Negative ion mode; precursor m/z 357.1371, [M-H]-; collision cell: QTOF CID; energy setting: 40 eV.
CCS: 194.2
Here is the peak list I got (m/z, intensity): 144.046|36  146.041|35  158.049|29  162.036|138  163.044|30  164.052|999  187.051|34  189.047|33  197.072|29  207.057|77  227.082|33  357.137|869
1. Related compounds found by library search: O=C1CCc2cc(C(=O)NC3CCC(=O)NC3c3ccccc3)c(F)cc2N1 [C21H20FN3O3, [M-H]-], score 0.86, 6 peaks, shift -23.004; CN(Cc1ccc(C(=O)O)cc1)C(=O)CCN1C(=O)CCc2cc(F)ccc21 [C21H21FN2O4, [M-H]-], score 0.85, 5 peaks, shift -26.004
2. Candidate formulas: C18H19FN4O3 (+0.7 ppm), C15H20F2N4O4 (-2.5 ppm), C17H23FO7 (+4.5 ppm); 75 CHNOPSFCl formulas within 10 ppm
3. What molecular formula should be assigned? C18H19FN4O3
4. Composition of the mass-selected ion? C18H18FN4O3-
5. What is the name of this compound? 7-fluoro-N-[(2R,3S)-2-(1-methyl-1H-pyrazol-4-yl)oxolan-3-yl]-2-oxo-1,2,3,4-tetrahydroquinoline-6-carboxamide
6. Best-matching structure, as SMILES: Cn1cc(C2OCCC2NC(=O)c2cc3c(cc2F)NC(=O)CC3)cn1
